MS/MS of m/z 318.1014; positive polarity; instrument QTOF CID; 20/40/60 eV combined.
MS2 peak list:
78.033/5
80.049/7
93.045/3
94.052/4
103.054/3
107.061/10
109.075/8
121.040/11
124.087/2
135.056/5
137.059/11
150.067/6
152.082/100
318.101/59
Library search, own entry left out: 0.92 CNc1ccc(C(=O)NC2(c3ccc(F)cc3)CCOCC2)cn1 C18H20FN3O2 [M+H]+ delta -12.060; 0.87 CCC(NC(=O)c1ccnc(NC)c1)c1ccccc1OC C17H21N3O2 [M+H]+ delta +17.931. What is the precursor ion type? [M+H]+. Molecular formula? C16H16ClN3O2. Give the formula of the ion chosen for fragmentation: C16H17ClN3O2+. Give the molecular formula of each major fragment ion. 152.082 C7H10N3O+; 121.040 C6H5N2O+; 107.061 C6H7N2+. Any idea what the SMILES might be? CNc1cc(C(=O)NC2CCOc3c(Cl)cccc32)ccn1. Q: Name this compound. N-(8-chloro-3,4-dihydro-2H-1-benzopyran-4-yl)-2-(methylamino)pyridine-4-carboxamide.
